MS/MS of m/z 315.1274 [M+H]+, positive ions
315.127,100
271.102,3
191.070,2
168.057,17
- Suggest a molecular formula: C16H18N4OS
- Canonical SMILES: N#Cc1sc2nc(N3CCOCC3)c3c(c2c1N)CCCC3
- MS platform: Orbitrap ID-X
- Which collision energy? 20% (normalized)
